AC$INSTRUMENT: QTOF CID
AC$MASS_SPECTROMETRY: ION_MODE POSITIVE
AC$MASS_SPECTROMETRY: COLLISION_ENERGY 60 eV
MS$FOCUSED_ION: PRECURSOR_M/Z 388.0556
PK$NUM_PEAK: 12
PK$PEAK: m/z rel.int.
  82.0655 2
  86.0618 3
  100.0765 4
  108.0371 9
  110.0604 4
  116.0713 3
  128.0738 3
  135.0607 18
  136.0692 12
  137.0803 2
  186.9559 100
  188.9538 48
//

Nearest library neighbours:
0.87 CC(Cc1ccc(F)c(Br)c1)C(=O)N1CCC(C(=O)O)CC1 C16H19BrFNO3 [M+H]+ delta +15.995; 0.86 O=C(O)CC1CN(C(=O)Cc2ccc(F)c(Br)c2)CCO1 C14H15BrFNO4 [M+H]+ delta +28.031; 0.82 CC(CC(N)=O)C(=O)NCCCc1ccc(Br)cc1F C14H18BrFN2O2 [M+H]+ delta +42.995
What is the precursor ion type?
[M+H]+
exact_mass_neutral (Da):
387.0481
Which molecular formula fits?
C16H19BrFNO4
Report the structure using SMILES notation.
CC(Cc1ccc(F)c(Br)c1)C(=O)N1CCOC(CC(=O)O)C1
What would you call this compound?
2-{4-[3-(3-bromo-4-fluorophenyl)-2-methylpropanoyl]morpholin-2-yl}acetic acid
